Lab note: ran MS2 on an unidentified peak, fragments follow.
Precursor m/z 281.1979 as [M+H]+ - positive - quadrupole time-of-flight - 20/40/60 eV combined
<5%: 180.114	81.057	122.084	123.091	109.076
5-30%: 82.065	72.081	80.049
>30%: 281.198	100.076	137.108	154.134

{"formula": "C14H24N4O2", "smiles": "Cc1nn(C)c(C)c1CCNC(=O)C1NCCOC1C"}
